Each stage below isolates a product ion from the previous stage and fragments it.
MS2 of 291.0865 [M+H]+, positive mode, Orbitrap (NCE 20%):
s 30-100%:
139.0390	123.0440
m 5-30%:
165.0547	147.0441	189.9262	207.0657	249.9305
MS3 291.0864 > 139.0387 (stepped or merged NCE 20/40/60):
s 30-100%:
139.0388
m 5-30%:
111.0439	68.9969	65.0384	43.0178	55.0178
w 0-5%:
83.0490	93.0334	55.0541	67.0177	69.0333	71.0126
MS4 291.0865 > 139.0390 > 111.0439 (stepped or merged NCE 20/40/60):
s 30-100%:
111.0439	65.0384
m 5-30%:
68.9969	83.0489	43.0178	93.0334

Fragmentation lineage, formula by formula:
C15H15O6+ -(C8H8O3)-> C7H7O3+ -(CO)-> C6H7O2+
Formula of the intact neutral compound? C15H14O6. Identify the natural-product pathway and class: Shikimates and Phenylpropanoids; Flavonoids. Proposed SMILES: Oc1cc(O)c2c(c1)OC(c1ccc(O)c(O)c1)C(O)C2. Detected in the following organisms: Camellia sinensis, Vitis vinifera, Malus pumila, Malus domestica, among others.
